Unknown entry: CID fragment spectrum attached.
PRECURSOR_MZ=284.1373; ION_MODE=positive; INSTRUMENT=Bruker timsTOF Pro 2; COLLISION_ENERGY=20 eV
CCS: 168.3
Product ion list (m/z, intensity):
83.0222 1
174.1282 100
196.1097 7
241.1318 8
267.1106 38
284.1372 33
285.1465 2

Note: [M+Na]+ assumed; M = 284.1373 - 22.9892 = 261.1481 Da.
My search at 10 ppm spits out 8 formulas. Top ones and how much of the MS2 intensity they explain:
C7H19N9S -1.3 ppm, 30%
C14H19N3O2 +1.3 ppm, 99%
C11H20FN3O3 -3.0 ppm, 99%
C7H16FN9O +7.3 ppm, 99%
Coverage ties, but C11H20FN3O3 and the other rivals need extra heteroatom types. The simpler C14H19N3O2 is right (+1.3 ppm; RDBE 7).
Breaking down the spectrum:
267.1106 C14H16N2NaO2+, loss of ammonia (H3N)
241.1318 C13H18N2NaO+, loss of isocyanic acid (CHNO)
196.1097 C12H15NNa+, loss of C2H4N2O2
174.1282 C12H16N+, loss of C2H3N2NaO2
Fragment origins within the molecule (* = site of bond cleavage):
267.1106 *C(=O)NC(=O)C(C)N1CCC(c2ccccc2)C1
241.1318 *NC(=O)C(C)N1CCC(c2ccccc2)C1
196.1097 *C(C)N1CCC(c2ccccc2)C1
174.1282 *C(C)N1CCC(c2ccccc2)C1
Identified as CC(C(=O)NC(N)=O)N1CCC(c2ccccc2)C1 (molecular formula C14H19N3O2).
